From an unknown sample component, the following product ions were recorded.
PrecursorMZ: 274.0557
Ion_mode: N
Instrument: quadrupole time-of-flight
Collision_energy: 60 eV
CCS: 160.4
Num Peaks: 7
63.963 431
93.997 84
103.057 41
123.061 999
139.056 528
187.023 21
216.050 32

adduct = [M-H]-
neutral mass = 275.0628
precursor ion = C11H13FNO4S-
fragments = 216.050 C9H11FNO2S-, 123.061 C8H8F-, 93.997 CH4NO2S-, 63.963 O2S-
formula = C11H14FNO4S
rdbe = 5
groups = carboxylic acid, sulfonamide, benzene ring, aryl fluoride
smiles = Cc1cc(S(=O)(=O)N(C)CC(=O)O)cc(C)c1F
name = 2-(N-methyl-4-fluoro-3,5-dimethylbenzenesulfonamido)acetic acid
